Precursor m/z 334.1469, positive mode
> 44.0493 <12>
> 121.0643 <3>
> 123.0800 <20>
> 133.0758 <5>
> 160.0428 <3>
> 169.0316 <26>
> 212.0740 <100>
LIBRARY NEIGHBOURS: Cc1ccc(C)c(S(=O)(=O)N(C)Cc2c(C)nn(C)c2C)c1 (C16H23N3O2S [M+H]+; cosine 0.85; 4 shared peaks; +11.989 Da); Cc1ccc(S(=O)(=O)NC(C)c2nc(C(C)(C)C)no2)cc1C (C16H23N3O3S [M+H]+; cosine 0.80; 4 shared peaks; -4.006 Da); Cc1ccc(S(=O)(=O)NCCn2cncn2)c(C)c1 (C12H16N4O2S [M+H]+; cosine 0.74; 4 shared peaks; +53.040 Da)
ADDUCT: [M+H]+
FORMULA: C18H23NO3S
FRAGMENTS: 212.0740 C10H14NO2S+; 169.0316 C8H9O2S+; 123.0800 C8H11O+; 121.0643 C8H9O+; 44.0493 C2H6N+
SMILES: Cc1cc(C)cc(OCCNS(=O)(=O)c2ccc(C)c(C)c2)c1
INSTRUMENT: Orbitrap ID-X
COLLISION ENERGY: 20% (normalized)
